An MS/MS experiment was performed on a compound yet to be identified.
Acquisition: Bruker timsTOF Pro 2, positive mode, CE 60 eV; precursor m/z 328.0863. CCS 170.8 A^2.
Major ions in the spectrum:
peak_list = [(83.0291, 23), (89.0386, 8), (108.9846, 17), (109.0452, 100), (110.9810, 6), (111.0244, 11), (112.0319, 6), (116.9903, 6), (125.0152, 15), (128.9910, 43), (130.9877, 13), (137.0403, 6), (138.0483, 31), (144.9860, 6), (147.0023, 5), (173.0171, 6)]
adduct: [M+H]+
neutral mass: 327.0786
formula: C14H15ClFN3O3
groups: amide, benzene ring, aryl fluoride, aryl chloride
smiles: Cc1noc(C(C)NC(=O)C(C)Oc2ccc(F)cc2Cl)n1
